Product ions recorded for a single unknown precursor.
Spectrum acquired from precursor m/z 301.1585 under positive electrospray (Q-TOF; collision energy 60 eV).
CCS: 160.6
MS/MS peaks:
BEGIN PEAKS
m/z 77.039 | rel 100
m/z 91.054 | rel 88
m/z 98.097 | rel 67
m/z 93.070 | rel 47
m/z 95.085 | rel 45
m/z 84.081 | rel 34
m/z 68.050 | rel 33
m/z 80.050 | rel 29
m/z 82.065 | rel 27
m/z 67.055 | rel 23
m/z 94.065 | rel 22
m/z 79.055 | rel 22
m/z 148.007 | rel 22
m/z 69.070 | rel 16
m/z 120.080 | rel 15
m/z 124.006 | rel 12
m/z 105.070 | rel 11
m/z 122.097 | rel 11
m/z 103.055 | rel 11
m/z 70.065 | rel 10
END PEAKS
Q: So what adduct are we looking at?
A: [M+H]+
Q: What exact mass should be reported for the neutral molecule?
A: 300.1508
Q: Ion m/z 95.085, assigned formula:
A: C7H11+
Q: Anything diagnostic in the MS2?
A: 84.081 = tetrahydropyridinium (piperidine type)
Q: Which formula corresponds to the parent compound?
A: C14H24N2O3S
Q: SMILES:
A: CC1CCCN(S(=O)(=O)N2CC3C4CCC(O4)C3C2)C1
